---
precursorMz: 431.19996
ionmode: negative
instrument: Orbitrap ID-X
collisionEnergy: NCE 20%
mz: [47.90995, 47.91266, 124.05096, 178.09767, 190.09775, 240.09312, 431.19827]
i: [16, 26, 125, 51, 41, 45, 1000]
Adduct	[M-H]-
Neutral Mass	432.2074
Precursor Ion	C24H24FN6O-
Fragments	240.09312 C14H11FN3-; 190.09775 C10H12N3O-; 124.05096 C5H6N3O-
Formula	C24H25FN6O
Rdbe	15
Class	Organoheterocyclic compounds / Benzimidazoles
Groups	benzene ring; piperidine; imidazole; pyrimidine; aryl fluoride
Smiles	CN(c1nccc(=O)[nH]1)C1CCN(c2nc3ccccc3n2Cc2ccc(F)cc2)CC1
Name	Mizolastine
